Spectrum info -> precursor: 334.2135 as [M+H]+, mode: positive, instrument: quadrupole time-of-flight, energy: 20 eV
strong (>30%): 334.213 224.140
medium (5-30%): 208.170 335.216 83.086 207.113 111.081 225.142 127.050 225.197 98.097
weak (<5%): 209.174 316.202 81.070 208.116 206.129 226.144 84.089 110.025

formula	C18H27N3O3
smiles	CC1CCCC1C(=O)NCC1CCC(NC(=O)Cc2ccon2)C1
name	2-methyl-N-({3-[2-(1,2-oxazol-3-yl)acetamido]cyclopentyl}methyl)cyclopentane-1-carboxamide
